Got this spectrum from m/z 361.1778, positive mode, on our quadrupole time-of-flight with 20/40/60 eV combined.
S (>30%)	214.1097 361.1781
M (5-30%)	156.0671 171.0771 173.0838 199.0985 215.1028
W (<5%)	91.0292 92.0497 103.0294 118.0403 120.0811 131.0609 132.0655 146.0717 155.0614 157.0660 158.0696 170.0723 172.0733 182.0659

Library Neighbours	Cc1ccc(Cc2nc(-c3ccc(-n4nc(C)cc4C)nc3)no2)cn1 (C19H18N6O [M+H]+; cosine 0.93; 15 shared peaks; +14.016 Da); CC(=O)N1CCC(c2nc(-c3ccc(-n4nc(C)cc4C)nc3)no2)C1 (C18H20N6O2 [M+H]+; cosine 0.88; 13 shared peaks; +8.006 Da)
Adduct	[M+H]+
Formula	C20H20N6O
Fragments	214.1097 C11H12N5+, 170.0723 C10H8N3+, 156.0671 C10H8N2+
Smiles	Cc1cc(C)n(-c2ccc(-c3noc(C(C)(C)c4cccnc4)n3)cn2)n1
